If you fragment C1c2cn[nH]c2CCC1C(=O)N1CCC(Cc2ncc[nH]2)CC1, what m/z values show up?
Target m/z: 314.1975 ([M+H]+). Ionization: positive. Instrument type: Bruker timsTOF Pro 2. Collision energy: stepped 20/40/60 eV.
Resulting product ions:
#1 {77.039, 5}
#2 {80.050, 3}
#3 {81.045, 7}
#4 {81.057, 2}
#5 {82.053, 4}
#6 {94.065, 14}
#7 {95.063, 5}
#8 {104.050, 3}
#9 {119.061, 2}
#10 {121.076, 67}
#11 {149.108, 47}
#12 {166.134, 60}
#13 {314.198, 100}
